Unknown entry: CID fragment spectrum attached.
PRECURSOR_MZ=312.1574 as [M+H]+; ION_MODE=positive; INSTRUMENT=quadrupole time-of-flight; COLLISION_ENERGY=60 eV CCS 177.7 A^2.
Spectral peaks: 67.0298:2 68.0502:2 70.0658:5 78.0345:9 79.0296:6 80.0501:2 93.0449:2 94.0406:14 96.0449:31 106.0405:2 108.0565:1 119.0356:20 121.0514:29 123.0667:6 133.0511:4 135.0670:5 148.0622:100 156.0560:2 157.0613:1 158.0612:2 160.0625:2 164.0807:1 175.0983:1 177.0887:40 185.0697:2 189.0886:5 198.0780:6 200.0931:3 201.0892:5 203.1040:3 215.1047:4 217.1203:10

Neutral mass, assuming [M+H]+: 312.1574 - 1.0073 = 311.1501 Da.
Exam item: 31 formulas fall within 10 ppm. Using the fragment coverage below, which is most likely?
C12H18FN7O2 -1.5 ppm, 96%
C15H17N7O +2.1 ppm, 100%
C13H22N5O2P -3.2 ppm, 96%
C14H22ClN5O -3.7 ppm, 95%
C14H21N3O5 +6.4 ppm, 96%
C15H17N7O explains the most fragment signal, so it is taken as the formula (+2.1 ppm, 11 rings plus double bonds).
Fragment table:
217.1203 C10H13N6+, loss of C5H5NO
198.0780 C10H8N5+, loss of C5H10N2O
189.0886 C8H9N6+, loss of C7H9NO
177.0887 C7H9N6+, loss of C8H9NO
148.0622 C6H6N5+, loss of C9H12N2O
119.0356 C5H3N4+, loss of C10H15N3O
96.0449 C5H6NO+, loss of C10H12N6
78.0345 C5H4N+, loss of C10H14N6O
70.0658 C4H8N+, loss of C11H10N6O; pyrrolinium (proline/pyrrolidine immonium)
For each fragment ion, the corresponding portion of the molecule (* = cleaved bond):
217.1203 *C1CCN(c2nc(N)c3cnn(C)c3n2)C1
198.0780 *c1nc(N2CCC(*)C2)nc2c1cnn2C
148.0622 *c1nc(N)c2cnn(C)c2n1
96.0449 *Oc1cccnc1
The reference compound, c1(OC2CCN(c3nc(N)c4cnn(C)c4n3)C2)cccnc1, has the formula C15H17N7O.
